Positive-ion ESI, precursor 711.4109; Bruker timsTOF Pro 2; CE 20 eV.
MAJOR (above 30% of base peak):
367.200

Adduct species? [2M+Na]+
Candidate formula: C20H28N2O3
Key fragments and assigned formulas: 367.200 C20H28N2NaO3+
What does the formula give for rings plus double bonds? 8
